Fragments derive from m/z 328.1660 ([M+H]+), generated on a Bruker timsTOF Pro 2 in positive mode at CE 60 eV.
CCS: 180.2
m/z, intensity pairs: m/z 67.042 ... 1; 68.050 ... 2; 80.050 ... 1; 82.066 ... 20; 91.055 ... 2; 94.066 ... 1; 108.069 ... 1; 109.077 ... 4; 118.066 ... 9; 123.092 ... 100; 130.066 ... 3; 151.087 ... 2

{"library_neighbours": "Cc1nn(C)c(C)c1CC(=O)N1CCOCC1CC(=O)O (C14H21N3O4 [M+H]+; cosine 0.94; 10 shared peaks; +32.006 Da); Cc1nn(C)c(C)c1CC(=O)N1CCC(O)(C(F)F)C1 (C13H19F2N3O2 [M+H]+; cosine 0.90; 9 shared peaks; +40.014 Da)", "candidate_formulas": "C18H21N3O3 (+1.3 ppm), C15H28ClF2NS (-3.6 ppm), C11H18FN9O2 (+6.0 ppm), C16H20F3N3O (+8.8 ppm), C14H17N9O (+9.5 ppm); 36 CHNOPSFCl formulas within 10 ppm", "formula": "C18H21N3O3", "fragments": "130.066 C9H8N+, 123.092 C7H11N2+, 118.066 C8H8N+, 109.077 C6H9N2+", "smiles": "Cc1nn(C)c(C)c1CC(=O)N1CC(CC(=O)O)c2ccccc21"}
